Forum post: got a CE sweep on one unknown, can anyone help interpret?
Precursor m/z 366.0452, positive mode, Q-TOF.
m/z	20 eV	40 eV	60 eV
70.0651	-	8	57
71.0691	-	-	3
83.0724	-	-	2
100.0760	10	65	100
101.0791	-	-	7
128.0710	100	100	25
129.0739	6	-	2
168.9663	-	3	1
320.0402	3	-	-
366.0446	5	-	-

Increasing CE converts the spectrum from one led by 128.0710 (C6H10NO2+) to one led by 100.0760 (C5H10NO+).
Q: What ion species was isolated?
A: [M+H]+
Q: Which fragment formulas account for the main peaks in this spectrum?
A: 128.0710 C6H10NO2+, 100.0760 C5H10NO+, 70.0651 C4H8N+
Q: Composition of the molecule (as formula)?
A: C15H16BrN3O3
Q: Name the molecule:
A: (2R)-1-({3-[(3-bromophenyl)methyl]-1,2,4-oxadiazol-5-yl}methyl)pyrrolidine-2-carboxylic acid
Q: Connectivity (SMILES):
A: N1(Cc2nc(Cc3cccc(Br)c3)no2)CCCC1C(=O)O
